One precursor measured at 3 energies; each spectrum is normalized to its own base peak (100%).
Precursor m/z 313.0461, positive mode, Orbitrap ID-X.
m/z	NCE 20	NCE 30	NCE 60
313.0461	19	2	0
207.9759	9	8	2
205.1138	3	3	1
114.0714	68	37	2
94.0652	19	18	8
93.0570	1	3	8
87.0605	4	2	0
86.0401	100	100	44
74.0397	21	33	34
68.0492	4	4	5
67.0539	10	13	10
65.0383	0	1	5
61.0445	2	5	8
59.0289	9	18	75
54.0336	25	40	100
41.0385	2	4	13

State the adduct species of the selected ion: [M+H]+
Main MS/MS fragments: 74.0397 C3H5FN+, 59.0289 C3H4F+, 54.0336 C3H4N+, 41.0385 C3H5+
Chemical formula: C12H14BrFN4
Best-matching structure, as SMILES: FCCCNCc1cn(-c2ccccc2Br)nn1
